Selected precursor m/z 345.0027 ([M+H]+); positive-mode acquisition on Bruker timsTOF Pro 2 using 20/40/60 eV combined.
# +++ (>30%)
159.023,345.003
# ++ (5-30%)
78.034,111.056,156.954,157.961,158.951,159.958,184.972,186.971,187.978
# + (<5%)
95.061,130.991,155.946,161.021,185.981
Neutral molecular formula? C11H13BrN4O2S
Formula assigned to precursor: C11H14BrN4O2S+
Index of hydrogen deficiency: 7
Which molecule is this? N-(4-bromopyridin-2-yl)-1-ethyl-N-methyl-1H-pyrazole-4-sulfonamide
Connectivity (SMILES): CCn1cc(S(=O)(=O)N(C)c2cc(Br)ccn2)cn1
